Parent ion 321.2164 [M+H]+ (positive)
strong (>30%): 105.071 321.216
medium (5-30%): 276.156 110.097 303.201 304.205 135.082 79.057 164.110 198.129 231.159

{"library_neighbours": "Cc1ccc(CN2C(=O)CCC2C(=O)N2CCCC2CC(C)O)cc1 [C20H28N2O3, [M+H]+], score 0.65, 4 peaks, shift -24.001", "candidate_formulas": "C11H25FN8O2 (+2.1 ppm), C18H28N2O3 (-2.7 ppm), C14H32N4S2 (+7.1 ppm); 16 CHNOPSFCl formulas within 10 ppm", "formula": "C18H28N2O3", "fragments": "198.129 C14H16N+; 164.110 C10H14NO+; 135.082 C9H11O+; 110.097 C7H12N+; 105.071 C8H9+; 79.057 C6H7+", "smiles": "COCc1cccc(CN2CCCC(O)(CC(=O)N(C)C)C2)c1", "instrument": "Bruker timsTOF Pro 2", "collision_energy": "20/40/60 eV combined", "ccs": "179.5"}
